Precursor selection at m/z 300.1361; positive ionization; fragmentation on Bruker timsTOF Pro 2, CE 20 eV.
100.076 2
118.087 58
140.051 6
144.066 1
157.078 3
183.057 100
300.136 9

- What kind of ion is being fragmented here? [M+H]+
- Formula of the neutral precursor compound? C13H18FN3O4
- What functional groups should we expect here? alcohol, methoxy, urea, pyridine, pyrrolidine, aryl fluoride
- Report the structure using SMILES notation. COc1ccnc(CNC(=O)N2CC(O)CC2CO)c1F
